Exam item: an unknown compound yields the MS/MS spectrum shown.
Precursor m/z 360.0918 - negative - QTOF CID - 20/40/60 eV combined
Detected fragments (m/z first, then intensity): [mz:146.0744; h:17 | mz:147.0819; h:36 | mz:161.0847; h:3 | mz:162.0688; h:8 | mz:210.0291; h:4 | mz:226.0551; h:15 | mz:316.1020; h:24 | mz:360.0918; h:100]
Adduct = [M-H]-
Neutral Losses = CO2 (carbon dioxide) to 316.1020
Formula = C18H19NO5S
Groups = carboxylic acid, sulfonamide, benzene ring
Smiles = c1cc(CNS(=O)(=O)c2ccc3c(c2)CC(C)(C)O3)ccc1C(=O)O
